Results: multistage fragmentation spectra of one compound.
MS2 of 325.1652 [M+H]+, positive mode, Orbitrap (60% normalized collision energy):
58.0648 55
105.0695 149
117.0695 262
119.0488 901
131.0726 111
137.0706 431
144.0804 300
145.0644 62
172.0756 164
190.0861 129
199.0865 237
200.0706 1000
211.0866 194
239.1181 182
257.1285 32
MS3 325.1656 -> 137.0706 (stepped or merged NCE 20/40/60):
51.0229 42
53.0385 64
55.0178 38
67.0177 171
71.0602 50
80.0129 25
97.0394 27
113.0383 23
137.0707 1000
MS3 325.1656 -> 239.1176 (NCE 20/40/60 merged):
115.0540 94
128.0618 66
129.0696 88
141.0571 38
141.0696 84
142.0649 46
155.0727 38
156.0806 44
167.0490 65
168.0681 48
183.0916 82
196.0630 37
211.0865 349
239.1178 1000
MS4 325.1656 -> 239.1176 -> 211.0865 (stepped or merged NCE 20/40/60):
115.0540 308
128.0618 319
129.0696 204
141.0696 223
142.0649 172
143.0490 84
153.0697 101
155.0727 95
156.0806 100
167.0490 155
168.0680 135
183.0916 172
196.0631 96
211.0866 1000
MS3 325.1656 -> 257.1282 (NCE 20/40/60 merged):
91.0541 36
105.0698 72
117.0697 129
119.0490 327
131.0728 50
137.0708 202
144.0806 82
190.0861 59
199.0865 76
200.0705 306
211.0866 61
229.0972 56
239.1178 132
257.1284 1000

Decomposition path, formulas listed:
C18H21N4O2+ -(C11H12N2O)-> C7H9N2O+
C18H21N4O2+ -(C3H6N2O)-> C15H15N2O+ -(C2H4)-> C13H11N2O+
C18H21N4O2+ -(C3H4N2)-> C15H17N2O2+
Q: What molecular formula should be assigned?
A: C18H20N4O2
Q: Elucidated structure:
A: C(CNC(=O)Cc1cc(-c2ccc(C)cc2)on1)Cn1ccnc1
